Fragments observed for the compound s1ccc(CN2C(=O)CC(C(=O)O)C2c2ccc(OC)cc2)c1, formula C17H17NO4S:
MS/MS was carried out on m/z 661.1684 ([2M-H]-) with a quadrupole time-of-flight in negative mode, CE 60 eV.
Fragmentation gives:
132.058 = 1000 (C9H8O-); 147.081 = 153 (C10H11O-); 194.025 = 20; 330.081 = 99 (C17H16NO4S-)
CCS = 251.4
